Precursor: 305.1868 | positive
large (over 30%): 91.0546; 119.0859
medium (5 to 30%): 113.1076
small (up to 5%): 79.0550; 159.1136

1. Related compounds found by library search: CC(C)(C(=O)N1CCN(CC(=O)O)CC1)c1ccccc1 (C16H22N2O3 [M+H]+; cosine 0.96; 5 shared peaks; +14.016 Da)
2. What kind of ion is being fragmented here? [M+H]+
3. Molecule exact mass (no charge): 304.1787
4. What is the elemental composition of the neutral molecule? C17H24N2O3
5. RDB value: 7
6. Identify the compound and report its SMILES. CC(C(=O)O)N1CCN(C(=O)C(C)(C)c2ccccc2)CC1
7. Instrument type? Bruker timsTOF Pro 2
8. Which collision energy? 40 eV
9. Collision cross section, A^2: 173.1
